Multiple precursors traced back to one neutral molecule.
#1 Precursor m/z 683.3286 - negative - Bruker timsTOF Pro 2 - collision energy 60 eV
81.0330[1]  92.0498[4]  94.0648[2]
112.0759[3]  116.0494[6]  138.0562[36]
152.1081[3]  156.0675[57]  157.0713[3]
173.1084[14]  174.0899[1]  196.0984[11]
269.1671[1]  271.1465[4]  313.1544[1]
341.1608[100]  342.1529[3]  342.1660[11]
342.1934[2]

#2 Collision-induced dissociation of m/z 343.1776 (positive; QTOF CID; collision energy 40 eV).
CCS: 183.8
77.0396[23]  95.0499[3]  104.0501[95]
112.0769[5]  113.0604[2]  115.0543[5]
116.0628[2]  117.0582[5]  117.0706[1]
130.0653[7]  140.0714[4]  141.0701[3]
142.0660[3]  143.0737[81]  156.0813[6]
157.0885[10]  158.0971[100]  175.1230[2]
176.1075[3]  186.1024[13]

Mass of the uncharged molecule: 342.1679 from 683.3286 as [2M-H]-; 342.1703 from 343.1776 as [M+H]+.
1. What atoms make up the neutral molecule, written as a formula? C18H22N4O3
2. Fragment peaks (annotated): from the [M+H]+ precursor, 186.1024 C11H12N3+; 140.0714 C7H10NO2+; 112.0769 C6H10NO+; 77.0396 C6H5+
3. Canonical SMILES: N(C(=O)C1CCC(C(=O)O)C1)C(C)(C)c1cn(-c2ccccc2)nn1
